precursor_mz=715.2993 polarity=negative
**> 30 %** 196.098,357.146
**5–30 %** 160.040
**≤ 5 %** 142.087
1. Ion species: [2M-H]-
2. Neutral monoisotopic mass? 358.1529
3. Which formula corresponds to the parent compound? C19H22N2O5
4. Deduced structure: Cc1ccc2c(c1)C(=O)N(CCC(=O)NC1(C(=O)O)CCCCC1)C2=O
5. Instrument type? Bruker timsTOF Pro 2
6. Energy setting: 40 eV
7. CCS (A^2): 249.5
